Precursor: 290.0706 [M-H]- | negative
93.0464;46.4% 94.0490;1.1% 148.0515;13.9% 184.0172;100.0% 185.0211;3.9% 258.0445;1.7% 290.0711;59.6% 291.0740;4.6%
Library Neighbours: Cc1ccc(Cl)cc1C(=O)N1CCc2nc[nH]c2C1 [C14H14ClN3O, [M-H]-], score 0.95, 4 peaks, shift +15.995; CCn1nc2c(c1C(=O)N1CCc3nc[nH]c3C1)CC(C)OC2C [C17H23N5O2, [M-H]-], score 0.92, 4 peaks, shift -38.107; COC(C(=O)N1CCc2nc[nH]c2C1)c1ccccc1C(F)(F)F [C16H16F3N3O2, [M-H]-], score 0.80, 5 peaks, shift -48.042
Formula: C14H14ClN3O2
Fragments: 184.0172 C8H7ClNO2-; 148.0515 C7H6N3O-; 93.0464 C5H5N2-
Smiles: COc1cc(Cl)ccc1C(=O)N1CCc2nc[nH]c2C1
Name: 5-(4-CHLORO-2-METHOXYBENZOYL)-4,5,6,7-TETRAHYDRO-1H-IMIDAZO[4,5-C]PYRIDINE
Instrument: Bruker timsTOF Pro 2
Collision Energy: stepped 20/40/60 eV
Ccs: 164.5
